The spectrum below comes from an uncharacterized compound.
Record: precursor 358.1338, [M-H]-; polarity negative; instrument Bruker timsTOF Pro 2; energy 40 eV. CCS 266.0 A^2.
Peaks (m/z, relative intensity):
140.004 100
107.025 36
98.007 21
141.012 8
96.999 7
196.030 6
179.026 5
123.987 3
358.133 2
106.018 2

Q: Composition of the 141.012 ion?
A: C5H5N2OS-
Q: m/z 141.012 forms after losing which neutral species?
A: C12H15N3O
Q: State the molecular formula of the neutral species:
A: C17H21N5O2S
Q: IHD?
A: 10
Q: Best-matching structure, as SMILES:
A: CCc1ncc2c(n1)CN(C(C)C(=O)Nc1sccc1C(N)=O)CC2
